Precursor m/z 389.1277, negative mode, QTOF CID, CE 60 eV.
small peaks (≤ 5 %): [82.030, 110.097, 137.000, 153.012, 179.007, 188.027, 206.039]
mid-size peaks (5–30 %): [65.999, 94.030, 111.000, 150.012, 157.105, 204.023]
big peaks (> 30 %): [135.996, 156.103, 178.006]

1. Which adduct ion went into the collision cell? [M-H]-
2. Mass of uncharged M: 390.1346
3. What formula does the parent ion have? C20H22ClN2O4-
4. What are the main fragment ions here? 178.006 C9H5ClNO-; 156.103 C8H14NO2-; 111.000 C6H4Cl-
5. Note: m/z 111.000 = C6H4Cl-
6. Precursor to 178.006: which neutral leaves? C11H17NO3
7. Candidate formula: C20H23ClN2O4
8. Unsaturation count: 10
9. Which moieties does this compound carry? carboxylic acid, amide, benzene ring, piperidine, aryl chloride
10. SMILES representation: O=C(O)CCC1CCCN(C(=O)CCc2ncc(-c3ccc(Cl)cc3)o2)C1
